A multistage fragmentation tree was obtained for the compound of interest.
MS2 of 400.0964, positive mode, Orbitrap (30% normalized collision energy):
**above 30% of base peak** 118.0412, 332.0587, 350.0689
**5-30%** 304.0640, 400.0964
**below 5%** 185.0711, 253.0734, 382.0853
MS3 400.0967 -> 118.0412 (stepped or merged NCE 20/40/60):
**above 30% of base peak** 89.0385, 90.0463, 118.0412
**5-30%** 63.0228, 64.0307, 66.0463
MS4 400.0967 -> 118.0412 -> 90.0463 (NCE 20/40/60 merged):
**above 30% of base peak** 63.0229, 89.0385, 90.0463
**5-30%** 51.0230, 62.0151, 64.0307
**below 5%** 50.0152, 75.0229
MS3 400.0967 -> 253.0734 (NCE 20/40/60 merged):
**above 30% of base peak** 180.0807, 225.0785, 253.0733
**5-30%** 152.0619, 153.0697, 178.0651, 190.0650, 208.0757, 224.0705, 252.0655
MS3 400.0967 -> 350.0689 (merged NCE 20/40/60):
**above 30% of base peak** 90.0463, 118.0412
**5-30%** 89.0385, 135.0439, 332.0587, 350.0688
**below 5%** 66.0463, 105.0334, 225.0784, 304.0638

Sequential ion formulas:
C19H18N3O5S+ -(C11H12N3O4S)-> C8H6O+ -(CO)-> C7H6+
C19H18N3O5S+ -(C4H7N2O2S)-> C15H11NO3+
{"adduct": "[M+H]+", "formula": "C19H17N3O5S", "smiles": "CS(=O)(=O)c1cc(NC(=O)c2ccc(Cn3cccn3)cc2)cc(C(=O)O)c1"}
